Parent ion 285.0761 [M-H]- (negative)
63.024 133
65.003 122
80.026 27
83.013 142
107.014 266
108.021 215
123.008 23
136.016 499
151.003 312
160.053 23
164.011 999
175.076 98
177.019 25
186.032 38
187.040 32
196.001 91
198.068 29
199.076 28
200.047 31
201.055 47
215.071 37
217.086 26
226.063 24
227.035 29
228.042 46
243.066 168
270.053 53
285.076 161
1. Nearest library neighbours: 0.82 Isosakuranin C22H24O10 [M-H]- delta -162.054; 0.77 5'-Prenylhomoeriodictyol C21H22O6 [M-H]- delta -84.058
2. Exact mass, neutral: 286.0841
3. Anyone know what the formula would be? C16H14O5
4. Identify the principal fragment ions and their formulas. 270.053 C15H10O5-, 243.066 C14H11O4-, 164.011 C8H4O4-, 151.003 C7H3O4-, 136.016 C7H4O3-, 108.021 C6H4O2-, 107.014 C6H3O2-, 63.024 C5H3-
5. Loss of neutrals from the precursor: CH3 (a methyl radical) to 270.053
6. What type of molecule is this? O-methylated flavonoids
7. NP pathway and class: Shikimates and Phenylpropanoids > Flavonoids > Flavanones
8. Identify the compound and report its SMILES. COc1ccc(C2CC(=O)c3c(O)cc(O)cc3O2)cc1
9. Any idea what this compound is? Isosakuranetin
10. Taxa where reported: Chromolaena odorata, Artemisia campestris and 32 more
11. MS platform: Orbitrap ID-X
12. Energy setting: NCE 45
